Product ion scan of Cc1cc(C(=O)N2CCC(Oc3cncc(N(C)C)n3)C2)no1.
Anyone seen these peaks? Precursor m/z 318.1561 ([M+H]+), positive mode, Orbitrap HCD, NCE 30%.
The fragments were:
strong (>30%): 140.0815 [C6H10N3O+] 179.0815 [C9H11N2O2+]
medium (5-30%): 96.0440 [C5H6NO+] 110.0234 [C5H4NO2+] 128.0339 318.1572 [C15H20N5O3+]
weak (<5%): 70.0647 [C4H8N+] 137.0705 [C7H9N2O+]
